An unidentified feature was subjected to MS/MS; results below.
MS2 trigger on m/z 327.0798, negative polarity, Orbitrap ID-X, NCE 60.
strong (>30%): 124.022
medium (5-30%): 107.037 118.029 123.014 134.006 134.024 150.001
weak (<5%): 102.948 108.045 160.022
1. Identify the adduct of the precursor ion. [M-H]-
2. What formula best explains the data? C17H16N2O3S
3. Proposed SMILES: COc1ccccc1NC(=O)CC1Sc2ccccc2NC1=O
